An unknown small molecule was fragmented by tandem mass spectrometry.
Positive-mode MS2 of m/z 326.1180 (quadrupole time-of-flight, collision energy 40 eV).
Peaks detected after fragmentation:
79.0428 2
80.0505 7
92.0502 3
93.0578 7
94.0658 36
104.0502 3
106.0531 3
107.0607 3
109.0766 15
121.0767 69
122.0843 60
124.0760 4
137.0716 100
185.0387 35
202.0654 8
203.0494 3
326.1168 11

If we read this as [M+H]+, the neutral should be 326.1180 - 1.0073 = 325.1107 Da.
56 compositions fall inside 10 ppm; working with C14H19N3O4S (+3.4 ppm; RDBE 7).
Breaking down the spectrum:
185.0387 C7H9N2O2S+, loss of C7H11NO2
122.0843 C7H10N2+, loss of C7H10NO4S
121.0767 C7H9N2+, loss of C7H11NO4S
109.0766 C6H9N2+, loss of C8H11NO4S
94.0658 C6H8N+, loss of C8H12N2O4S
Hence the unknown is CN(C)c1ccc(S(=O)(=O)N2C3CCC2C(C(=O)O)C3)cn1, corresponding to C14H19N3O4S.
